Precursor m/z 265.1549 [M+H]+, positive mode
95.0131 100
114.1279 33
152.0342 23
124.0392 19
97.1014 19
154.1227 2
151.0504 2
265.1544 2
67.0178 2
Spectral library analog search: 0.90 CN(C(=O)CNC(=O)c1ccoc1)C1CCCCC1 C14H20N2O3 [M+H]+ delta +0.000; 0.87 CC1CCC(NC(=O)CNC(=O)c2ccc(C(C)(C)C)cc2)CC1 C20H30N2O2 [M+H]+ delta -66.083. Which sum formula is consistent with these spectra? C14H20N2O3. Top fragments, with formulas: 152.0342 C7H6NO3+, 114.1279 C7H16N+, 95.0131 C5H3O2+. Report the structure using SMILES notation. CC1CCCCC1NC(=O)CNC(=O)c1ccoc1. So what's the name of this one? 2-[(furan-3-yl)formamido]-N-(2-methylcyclohexyl)acetamide. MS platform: Bruker timsTOF Pro 2. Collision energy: stepped 20/40/60 eV. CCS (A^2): 165.1.
